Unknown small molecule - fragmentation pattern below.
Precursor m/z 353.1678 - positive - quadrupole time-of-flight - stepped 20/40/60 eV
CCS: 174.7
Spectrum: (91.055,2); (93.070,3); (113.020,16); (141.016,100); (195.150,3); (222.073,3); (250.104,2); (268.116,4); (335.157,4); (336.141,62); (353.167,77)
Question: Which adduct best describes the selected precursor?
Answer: [M+H]+
Question: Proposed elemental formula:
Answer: C18H22F2N2O3
Question: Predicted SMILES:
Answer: NC(=O)C1CCOC1CC1CCN(C(=O)c2cccc(F)c2F)CC1
Question: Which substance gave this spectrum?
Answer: (2R,3R)-2-{[1-(2,3-difluorobenzoyl)piperidin-4-yl]methyl}oxolane-3-carboxamide
